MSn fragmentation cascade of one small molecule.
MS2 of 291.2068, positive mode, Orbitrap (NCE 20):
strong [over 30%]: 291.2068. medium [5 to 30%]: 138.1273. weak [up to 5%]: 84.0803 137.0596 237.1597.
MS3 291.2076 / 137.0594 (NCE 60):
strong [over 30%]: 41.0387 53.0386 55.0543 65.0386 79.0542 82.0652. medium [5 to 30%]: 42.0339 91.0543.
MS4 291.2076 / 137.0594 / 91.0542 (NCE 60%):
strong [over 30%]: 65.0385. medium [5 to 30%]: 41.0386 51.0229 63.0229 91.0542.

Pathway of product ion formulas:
C17H27N2O2+, minus C9H18N2 gives C8H9O2+, minus CH2O2 gives C7H7+
1. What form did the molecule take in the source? [M+H]+
2. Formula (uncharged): C17H26N2O2
3. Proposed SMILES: CC(C)c1ccoc1C(=O)NC1CCN(CC2CC2)CC1
